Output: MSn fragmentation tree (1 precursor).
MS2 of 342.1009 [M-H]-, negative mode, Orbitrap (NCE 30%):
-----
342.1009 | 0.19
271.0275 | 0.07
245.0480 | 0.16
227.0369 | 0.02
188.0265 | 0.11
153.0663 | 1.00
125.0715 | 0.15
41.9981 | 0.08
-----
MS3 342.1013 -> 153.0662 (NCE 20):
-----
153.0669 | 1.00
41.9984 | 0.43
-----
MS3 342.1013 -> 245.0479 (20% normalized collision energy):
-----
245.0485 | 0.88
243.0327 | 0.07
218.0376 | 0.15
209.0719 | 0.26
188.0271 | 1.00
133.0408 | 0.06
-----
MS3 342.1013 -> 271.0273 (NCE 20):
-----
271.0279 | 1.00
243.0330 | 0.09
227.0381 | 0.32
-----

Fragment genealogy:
C18H17ClN3O2- -(C11H8ClN)-> C7H9N2O2-
C18H17ClN3O2- -(C5H7NO)-> C13H10ClN2O-
C18H17ClN3O2- -(C4H9N)-> C14H8ClN2O2-
FORMULA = C18H18ClN3O2
SMILES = O=C(CNC(=O)c1cncc(-c2ccc(Cl)cc2)c1)NCC1CC1
